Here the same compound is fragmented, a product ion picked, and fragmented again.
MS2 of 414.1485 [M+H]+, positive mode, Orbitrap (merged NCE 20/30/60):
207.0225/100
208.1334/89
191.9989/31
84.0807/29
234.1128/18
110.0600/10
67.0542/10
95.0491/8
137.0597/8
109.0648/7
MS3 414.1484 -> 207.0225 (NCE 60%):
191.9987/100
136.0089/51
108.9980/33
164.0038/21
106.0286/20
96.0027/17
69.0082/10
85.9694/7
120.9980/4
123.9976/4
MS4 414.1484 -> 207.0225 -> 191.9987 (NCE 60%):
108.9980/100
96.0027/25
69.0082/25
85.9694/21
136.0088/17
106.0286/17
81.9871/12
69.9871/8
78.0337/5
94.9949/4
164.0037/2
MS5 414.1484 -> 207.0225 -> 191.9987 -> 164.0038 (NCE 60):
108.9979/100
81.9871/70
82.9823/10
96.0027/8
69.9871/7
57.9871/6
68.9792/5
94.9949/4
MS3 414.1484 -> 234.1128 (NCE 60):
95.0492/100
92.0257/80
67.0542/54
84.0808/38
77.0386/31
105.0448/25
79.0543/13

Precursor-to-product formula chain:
C21H24N3O4S+ -(C12H17NO2)-> C9H7N2O2S+ -(CH3)-> C8H4N2O2S+ -(CO)-> C7H4N2OS+
C21H24N3O4S+ -(C8H8N2OS)-> C13H16NO3+
{"formula": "C21H23N3O4S", "smiles": "c1(OC2CCN(C(=O)Nc3nc4c(OC)cccc4s3)CC2)ccc(OC)cc1"}
